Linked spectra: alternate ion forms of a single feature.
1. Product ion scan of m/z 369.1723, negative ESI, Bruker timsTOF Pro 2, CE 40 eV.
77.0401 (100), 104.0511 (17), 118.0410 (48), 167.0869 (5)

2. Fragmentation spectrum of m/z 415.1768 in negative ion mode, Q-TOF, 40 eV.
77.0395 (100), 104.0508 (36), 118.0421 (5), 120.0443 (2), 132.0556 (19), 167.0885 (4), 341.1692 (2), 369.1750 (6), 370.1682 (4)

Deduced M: 370.1796 from 369.1723 as [M-H]-, 370.1786 from 415.1768 as [M+HCOO]-.
Formula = C23H22N4O
Fragments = from the [M-H]- precursor, 167.0869 C13H11-, 118.0410 C6H4N3-, 77.0401 C6H5-
Name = 2-(1H-1,2,3-benzotriazol-1-yl)-N-(3,3-diphenylpropyl)acetamide
Smiles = O=C(Cn1nnc2ccccc21)NCCC(c1ccccc1)c1ccccc1
